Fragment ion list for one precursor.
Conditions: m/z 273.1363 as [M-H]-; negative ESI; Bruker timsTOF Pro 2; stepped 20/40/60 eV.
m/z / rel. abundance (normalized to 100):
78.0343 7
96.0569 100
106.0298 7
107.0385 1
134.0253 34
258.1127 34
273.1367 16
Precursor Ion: C14H17N4O2-
Fragments: 258.1127 C13H14N4O2-; 134.0253 C7H4NO2-; 106.0298 C6H4NO-; 96.0569 C4H6N3-; 78.0343 C5H4N-
Neutral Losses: CH3 (a methyl radical) to 258.1127
Formula: C14H18N4O2
Rdbe: 8
Groups: amide; methoxy; benzene ring
Smiles: COc1ccc(NC(=O)CCn2nc(C)nc2C)cc1
